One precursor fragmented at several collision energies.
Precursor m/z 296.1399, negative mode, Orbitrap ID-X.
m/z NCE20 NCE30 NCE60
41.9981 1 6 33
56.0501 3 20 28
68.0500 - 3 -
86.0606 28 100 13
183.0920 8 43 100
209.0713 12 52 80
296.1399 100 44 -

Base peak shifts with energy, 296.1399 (C17H18N3O2-) first, then 183.0920 (C12H11N2-) at the top of the ramp.
adduct: [M-H]-
fragments: 209.0713 C13H9N2O-; 183.0920 C12H11N2-; 86.0606 C4H8NO-; 56.0501 C3H6N-; 41.9981 CNO-
formula: C17H19N3O2
smiles: Cc1ccc(-c2cccnc2)cc1NC(=O)N1CCOCC1
